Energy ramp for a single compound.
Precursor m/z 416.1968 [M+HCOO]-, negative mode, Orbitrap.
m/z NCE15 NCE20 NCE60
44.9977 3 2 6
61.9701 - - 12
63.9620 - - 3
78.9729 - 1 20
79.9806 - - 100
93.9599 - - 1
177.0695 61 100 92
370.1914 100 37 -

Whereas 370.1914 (C16H28N5O3S-) is the most intense fragment under gentle conditions, 79.9806 (H2NO2S-) prevails under harsh ones.
fragments	370.1914 C16H28N5O3S-, 177.0695 C6H13N2O2S-, 79.9806 H2NO2S-, 78.9729 HNO2S-, 61.9701 NOS-
formula	C16H29N5O3S
smiles	CCc1nn(C)c(CC)c1CNC(=O)N1CCC(CS(N)(=O)=O)CC1
